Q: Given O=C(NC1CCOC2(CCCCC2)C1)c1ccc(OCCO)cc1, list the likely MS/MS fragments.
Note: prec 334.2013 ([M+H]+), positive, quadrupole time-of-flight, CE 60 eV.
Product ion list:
{"mz_values": [65.0395, 67.0551, 77.0392, 79.0549, 81.0708, 91.0549, 93.0343, 93.0707, 95.0497, 107.0861, 121.0293, 165.0554], "intensity_values": [3, 3, 10, 7, 5, 7, 26, 6, 3, 3, 100, 4]}
